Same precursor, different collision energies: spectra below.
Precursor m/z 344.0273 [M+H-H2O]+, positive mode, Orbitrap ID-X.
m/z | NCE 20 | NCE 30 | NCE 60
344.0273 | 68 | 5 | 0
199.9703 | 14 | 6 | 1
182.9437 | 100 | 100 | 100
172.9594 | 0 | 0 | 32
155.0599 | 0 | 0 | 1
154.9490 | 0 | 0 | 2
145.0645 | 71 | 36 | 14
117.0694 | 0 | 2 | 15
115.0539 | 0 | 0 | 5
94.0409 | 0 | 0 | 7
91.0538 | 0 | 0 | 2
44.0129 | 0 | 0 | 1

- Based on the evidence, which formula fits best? C17H16BrNO3
- Tentative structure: O=C(NCC1(O)CCOc2ccccc21)c1cccc(Br)c1
